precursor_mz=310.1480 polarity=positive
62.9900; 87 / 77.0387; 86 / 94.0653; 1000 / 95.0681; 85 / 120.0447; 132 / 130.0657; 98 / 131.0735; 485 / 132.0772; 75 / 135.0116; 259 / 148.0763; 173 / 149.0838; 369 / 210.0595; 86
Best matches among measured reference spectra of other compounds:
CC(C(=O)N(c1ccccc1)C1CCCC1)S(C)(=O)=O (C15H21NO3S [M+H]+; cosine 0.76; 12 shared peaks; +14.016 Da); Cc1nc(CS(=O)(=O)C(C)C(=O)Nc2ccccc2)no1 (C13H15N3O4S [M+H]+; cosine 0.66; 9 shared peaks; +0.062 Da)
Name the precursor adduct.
[M+H]+
Possible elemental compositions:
C16H23NO3S (+2.8 ppm), C12H23NO8 (-5.3 ppm), C8H19F4N5O3 (-5.4 ppm), C13H27NO3S2 (-8.1 ppm); 25 CHNOPSFCl formulas within 10 ppm
State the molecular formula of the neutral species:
C16H23NO3S
Precursor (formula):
C16H24NO3S+
Assigned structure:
CC(C(=O)N(c1ccccc1)C1CCCCC1)S(C)(=O)=O
Which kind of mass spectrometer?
Bruker timsTOF Pro 2
Which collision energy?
40 eV
Collision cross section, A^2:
169.1
